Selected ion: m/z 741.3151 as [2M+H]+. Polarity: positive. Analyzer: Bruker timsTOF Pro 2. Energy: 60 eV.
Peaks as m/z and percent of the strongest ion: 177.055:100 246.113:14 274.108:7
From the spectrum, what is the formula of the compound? C20H22N2O5. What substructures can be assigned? amide; benzene ring; pyrrolidine; furan. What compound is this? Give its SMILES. O=C(NCc1ccco1)C1CCCN1C(=O)c1ccc2c(c1)OCCCO2.
